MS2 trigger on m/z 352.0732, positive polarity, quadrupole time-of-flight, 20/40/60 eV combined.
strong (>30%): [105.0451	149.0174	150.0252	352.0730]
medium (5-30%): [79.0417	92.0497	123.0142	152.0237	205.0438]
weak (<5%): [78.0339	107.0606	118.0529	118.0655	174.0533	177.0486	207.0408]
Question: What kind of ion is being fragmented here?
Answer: [M+H]+
Question: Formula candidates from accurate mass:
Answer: C10H12ClF2N7O3 (+0.3 ppm), C12H24Cl2FNOS2 (-0.3 ppm), C16H12F3N3OS (+1.7 ppm), C15H23Cl2NS2 (+2.9 ppm), C12H18ClF4NO2S (-6.7 ppm); 112 CHNOPSFCl formulas within 10 ppm
Question: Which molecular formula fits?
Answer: C16H12F3N3OS
Question: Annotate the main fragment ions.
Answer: 205.0438 C10H9N2OS+
Question: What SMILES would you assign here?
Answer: CC(Sc1ncc2ccccn12)C(=O)Nc1ccc(F)c(F)c1F
